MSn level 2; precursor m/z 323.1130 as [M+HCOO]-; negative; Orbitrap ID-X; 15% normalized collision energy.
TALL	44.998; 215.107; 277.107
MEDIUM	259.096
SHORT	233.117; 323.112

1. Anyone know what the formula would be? C15H18O5
2. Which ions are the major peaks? 277.107 C15H17O5-, 259.096 C15H15O4-, 215.107 C14H15O2-, 44.998 CHO2-
3. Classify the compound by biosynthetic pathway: Terpenoids > Sesquiterpenoids
4. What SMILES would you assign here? O=C1C=C(CO)C2C1=C(C)CC(O)C1C(C)C(=O)OC21
5. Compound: 11beta,13-Dihydrolactucin
6. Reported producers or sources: Cichorium intybus, Cichorium endivia, Lactuca sativa, Cichorium pumilum and 10 more
